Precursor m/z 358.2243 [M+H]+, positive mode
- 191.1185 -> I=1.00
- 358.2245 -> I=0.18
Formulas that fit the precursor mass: C14H30F3N5S (-1.1 ppm), C19H27N5O2 (+1.5 ppm), C15H32FNO7 (+2.1 ppm), C16H28F5N3 (-9.3 ppm); 30 CHNOPSFCl formulas within 10 ppm
Determine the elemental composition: C19H27N5O2
Assign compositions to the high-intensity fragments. 191.1185 C11H15N2O+
Structure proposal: c1(C(=O)N2CC(OC)CC2c2ncc[nH]2)ccc(N(CC)CCC)nc1
Instrument: Bruker timsTOF Pro 2
Which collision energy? 20 eV
Collision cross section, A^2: 195.4
